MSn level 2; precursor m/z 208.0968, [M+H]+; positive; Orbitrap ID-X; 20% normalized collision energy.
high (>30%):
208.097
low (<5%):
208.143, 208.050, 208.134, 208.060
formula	C11H13NO3
